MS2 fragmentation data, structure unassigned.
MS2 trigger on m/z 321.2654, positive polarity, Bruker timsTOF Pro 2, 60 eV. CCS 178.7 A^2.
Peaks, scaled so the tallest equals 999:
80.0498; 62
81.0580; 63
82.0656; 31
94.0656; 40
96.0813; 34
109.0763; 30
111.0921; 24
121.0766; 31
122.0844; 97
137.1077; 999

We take [M+H]+, so the intact neutral weighs 321.2654 - 1.0073 = 320.2581 Da.
How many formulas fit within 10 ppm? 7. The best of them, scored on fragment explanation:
C18H32N4O +1.6 ppm, 100%
C15H33FN4O2 -2.0 ppm, 0%
C16H37N2O2P -3.6 ppm, 4%
C17H36O5 +5.8 ppm, 0%
C11H29FN10 +6.4 ppm, 18%
Most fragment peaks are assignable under C18H32N4O, so it is kept (+1.6 ppm, RDBE 5).
Annotated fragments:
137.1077 C8H13N2+, loss of C10H20N2O
122.0844 C7H10N2+, loss of C11H23N2O
94.0656 C6H8N+, loss of C12H25N3O
81.0580 C5H7N+, loss of C13H26N3O
80.0498 C5H6N+, loss of C13H27N3O
The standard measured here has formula C18H32N4O and structure Cc1nn(C)c(C)c1C(C)C(=O)N1CCN(CCC(C)C)CC1.
